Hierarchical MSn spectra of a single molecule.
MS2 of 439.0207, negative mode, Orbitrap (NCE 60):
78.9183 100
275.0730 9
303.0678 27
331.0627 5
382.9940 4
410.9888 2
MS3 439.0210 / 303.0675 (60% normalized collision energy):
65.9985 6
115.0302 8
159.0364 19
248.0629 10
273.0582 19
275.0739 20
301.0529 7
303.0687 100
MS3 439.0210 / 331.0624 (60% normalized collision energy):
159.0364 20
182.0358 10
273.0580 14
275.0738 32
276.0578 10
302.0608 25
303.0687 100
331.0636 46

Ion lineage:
C20H13BrFN4O2-, minus BrFH6O2 gives C20H7N4-
C20H13BrFN4O2-, minus C2H5Br gives C18H8FN4O2-
Ion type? [M-H]-. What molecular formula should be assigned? C20H14BrFN4O2. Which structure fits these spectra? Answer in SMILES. c1(F)ccc(-c2nc3cnc(Br)cn3c2Nc2ccc3c(c2)OCCO3)cc1.
